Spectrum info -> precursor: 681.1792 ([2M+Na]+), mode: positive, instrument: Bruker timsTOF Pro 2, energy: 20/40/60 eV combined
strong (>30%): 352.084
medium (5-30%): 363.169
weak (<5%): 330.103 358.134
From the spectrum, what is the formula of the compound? C15H15N5O2S. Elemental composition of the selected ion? C30H30N10NaO4S2+. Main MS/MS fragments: 352.084 C15H15N5NaO2S+. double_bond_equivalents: 11.
